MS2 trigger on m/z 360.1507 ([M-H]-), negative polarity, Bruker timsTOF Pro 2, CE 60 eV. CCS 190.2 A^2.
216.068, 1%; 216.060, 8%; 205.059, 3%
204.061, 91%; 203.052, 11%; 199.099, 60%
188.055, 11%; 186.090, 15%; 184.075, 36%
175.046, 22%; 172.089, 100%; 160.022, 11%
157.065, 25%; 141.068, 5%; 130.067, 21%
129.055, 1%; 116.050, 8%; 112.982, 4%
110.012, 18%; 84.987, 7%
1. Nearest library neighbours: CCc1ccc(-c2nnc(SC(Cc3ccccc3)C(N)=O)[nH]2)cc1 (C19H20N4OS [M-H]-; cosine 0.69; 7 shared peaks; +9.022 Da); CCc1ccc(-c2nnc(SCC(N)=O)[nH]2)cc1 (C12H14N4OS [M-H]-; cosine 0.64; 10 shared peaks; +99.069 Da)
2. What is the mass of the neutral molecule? 361.1572
3. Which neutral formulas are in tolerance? C14H30ClFNO4P (-1.5 ppm), C17H23N5O2S (+2.0 ppm), C12H23F4N5OS (+5.6 ppm), C10H28N5O5PS (+8.6 ppm); 68 CHNOPSFCl formulas within 10 ppm
4. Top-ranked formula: C17H23N5O2S
5. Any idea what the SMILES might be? CCc1ccc(-c2nc(SCC(=O)NCC(=O)NC(C)C)n[nH]2)cc1
